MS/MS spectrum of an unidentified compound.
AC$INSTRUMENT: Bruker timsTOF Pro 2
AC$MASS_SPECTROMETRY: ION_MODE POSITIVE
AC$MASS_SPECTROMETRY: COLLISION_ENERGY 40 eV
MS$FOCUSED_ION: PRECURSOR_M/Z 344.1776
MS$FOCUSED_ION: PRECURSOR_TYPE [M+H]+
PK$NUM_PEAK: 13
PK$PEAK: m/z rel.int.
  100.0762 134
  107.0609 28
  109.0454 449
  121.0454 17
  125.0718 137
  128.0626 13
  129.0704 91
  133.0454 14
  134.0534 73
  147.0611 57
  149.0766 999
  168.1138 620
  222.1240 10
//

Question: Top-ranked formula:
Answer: C19H22FN3O2
Question: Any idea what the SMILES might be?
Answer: c1ccc(F)cc1C1CC(C(=O)N2CCOC(Cn3cccn3)C2)C1
